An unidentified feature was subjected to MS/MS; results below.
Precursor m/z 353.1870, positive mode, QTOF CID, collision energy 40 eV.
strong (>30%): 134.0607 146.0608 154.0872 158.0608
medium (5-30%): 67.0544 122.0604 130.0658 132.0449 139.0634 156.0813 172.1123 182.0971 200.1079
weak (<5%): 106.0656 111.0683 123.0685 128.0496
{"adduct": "[M+H]+", "neutral_mass": "352.1787", "precursor_ion": "C21H25N2O3+", "formula": "C21H24N2O3", "groups": "lactam; methoxy; aniline nitrogen; benzene ring", "smiles": "COc1cc(NC2CCC3(CC2)C(=O)Nc2ccccc23)cc(OC)c1"}
